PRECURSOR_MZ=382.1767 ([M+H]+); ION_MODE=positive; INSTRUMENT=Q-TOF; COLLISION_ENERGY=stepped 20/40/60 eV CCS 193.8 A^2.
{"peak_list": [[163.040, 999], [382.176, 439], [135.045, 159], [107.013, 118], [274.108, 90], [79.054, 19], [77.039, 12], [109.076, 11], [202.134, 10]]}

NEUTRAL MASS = 381.1689
PRECURSOR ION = C21H24N3O4+
FRAGMENTS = 274.108 C15H16NO4+; 163.040 C9H7O3+; 135.045 C8H7O2+; 107.013 C6H3O2+
FORMULA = C21H23N3O4
RDBE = 12
GROUPS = amide, benzene ring, pyridine, piperidine
SMILES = N(C(=O)C1CCCN(C(=O)c2ccc3c(c2)OCCO3)C1)c1cccc(C)n1
